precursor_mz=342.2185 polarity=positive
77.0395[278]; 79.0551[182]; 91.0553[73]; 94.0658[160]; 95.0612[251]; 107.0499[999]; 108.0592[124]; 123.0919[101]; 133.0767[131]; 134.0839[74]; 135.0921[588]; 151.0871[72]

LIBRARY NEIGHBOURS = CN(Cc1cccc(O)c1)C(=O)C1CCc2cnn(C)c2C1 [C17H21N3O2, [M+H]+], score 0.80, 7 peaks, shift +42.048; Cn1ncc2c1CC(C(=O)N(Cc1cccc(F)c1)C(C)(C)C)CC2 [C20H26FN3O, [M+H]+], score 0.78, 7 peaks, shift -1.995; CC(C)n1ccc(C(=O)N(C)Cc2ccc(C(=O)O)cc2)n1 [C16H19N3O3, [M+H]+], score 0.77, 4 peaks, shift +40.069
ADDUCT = [M+H]+
CANDIDATE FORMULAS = C20H27N3O2 (+2.6 ppm), C12H31N5O4S (+4.5 ppm), C12H32ClN7S (-4.7 ppm), C13H24FN9O (+7.1 ppm), C10H31N9S2 (-9.3 ppm); 29 CHNOPSFCl formulas within 10 ppm
FORMULA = C20H27N3O2
PRECURSOR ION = C20H28N3O2+
FRAGMENTS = 135.0921 C8H11N2+; 107.0499 C7H7O+; 77.0395 C6H5+
GROUPS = amide; benzene ring; imidazole
SMILES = Cc1ncc2n1CC(C(=O)NCc1cccc(OCC(C)C)c1)CC2
INSTRUMENT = Bruker timsTOF Pro 2
COLLISION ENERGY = 60 eV
CCS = 182.7
